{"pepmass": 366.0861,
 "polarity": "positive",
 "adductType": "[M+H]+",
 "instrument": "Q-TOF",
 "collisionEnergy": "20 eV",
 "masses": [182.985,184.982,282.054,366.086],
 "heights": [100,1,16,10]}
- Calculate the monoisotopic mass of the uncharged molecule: 365.0778
- Elemental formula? C16H16ClN3O5
- Which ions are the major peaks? 282.054 C13H13ClNO4+; 182.985 C8H4ClO3+
- Can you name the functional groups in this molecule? amide; methoxy; benzene ring; pyrrolidine; aryl chloride
- Structure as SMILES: COC1CC(c2nnc(C)o2)N(C(=O)c2cc(Cl)c3c(c2)OCO3)C1
